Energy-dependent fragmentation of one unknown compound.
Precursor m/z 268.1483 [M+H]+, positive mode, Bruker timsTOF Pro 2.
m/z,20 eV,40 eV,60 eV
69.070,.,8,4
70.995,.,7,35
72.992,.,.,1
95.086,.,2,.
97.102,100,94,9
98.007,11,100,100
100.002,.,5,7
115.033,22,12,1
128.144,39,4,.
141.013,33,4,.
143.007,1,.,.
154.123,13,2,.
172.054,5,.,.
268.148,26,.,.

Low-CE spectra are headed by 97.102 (C7H13+); high-CE spectra are headed by 98.007 (C4H4NS+).
Formula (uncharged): C13H21N3OS
What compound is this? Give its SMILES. CN(C(=O)NCc1cscn1)C1CCCCCC1
